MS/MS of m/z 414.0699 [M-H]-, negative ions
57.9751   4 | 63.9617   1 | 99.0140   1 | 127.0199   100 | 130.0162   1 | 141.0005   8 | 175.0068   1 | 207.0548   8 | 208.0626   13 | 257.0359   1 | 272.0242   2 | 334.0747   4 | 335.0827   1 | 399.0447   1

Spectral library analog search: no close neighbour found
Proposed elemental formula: C18H17N5O3S2
Structure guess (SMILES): CCc1nnc2sc(-c3ccc(OC)c(NS(=O)(=O)c4ccccc4)c3)nn12
Which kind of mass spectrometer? Orbitrap ID-X
Energy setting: NCE 45
